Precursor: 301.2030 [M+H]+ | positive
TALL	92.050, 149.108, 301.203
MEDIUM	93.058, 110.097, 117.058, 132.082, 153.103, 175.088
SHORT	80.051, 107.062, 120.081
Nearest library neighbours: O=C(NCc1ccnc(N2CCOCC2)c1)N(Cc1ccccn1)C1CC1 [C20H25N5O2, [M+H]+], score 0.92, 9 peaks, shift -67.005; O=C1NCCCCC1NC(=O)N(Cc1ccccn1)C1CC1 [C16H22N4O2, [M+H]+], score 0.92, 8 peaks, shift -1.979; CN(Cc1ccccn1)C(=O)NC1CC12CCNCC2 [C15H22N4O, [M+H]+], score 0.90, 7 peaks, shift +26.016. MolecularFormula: C17H24N4O. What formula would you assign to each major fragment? 175.088 C10H11N2O+; 153.103 C8H13N2O+; 149.108 C9H13N2+; 132.082 C9H10N+; 117.058 C8H7N+; 110.097 C7H12N+; 93.058 C6H7N+; 92.050 C6H6N+. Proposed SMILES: N(C(=O)N(Cc1ccccn1)C1CC1)C1CC12CCNCC2. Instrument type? Bruker timsTOF Pro 2. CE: 20/40/60 eV combined. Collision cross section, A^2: 170.0.
